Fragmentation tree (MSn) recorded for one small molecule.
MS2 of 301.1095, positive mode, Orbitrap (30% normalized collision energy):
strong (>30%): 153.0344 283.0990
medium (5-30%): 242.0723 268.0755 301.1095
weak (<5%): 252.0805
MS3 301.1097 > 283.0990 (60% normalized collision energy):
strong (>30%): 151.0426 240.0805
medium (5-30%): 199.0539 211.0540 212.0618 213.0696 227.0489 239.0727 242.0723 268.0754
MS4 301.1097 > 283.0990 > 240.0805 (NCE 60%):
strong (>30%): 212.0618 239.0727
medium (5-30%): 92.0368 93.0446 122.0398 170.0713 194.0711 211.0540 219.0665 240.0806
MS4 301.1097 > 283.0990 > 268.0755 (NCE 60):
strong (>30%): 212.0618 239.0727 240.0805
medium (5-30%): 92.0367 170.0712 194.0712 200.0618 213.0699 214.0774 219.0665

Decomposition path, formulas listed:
C15H14FN4O2+ -(H2O)-> C15H12FN4O+ -(C2H3O)-> C13H9FN4+
C15H14FN4O2+ -(H2O)-> C15H12FN4O+ -(CH3)-> C14H9FN4O+
1. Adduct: [M+H]+
2. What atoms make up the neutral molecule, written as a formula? C15H13FN4O2
3. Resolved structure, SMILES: COc1ccc(C(=O)Nc2cccn3c(C)nnc23)cc1F
4. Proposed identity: 3-FLUORO-4-METHOXY-N-{3-METHYL-[1,2,4]TRIAZOLO[4,3-A]PYRIDIN-8-YL}BENZAMIDE
